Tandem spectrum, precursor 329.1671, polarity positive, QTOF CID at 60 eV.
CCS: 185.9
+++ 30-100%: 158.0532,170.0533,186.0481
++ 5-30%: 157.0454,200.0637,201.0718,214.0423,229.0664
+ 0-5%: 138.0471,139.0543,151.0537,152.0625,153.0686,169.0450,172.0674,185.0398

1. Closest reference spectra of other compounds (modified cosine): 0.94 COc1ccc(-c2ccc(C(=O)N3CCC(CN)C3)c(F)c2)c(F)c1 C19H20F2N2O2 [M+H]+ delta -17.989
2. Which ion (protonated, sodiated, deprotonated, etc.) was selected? [M+H]+
3. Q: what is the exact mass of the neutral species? 328.1587
4. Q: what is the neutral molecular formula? C19H21FN2O2
5. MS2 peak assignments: 229.0664 C14H10FO2+; 214.0423 C13H7FO2+; 201.0718 C13H10FO+; 200.0637 C13H9FO+; 186.0481 C12H7FO+; 170.0533 C12H7F+; 158.0532 C11H7F+; 157.0454 C11H6F+
6. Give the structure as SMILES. COc1ccc(-c2ccc(C(=O)N3CCCC(N)C3)c(F)c2)cc1
